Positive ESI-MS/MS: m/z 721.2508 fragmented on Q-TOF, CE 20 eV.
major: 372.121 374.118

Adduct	[2M+Na]+
Neutral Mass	349.1306
Formula	C16H20ClN5O2
Rdbe	9
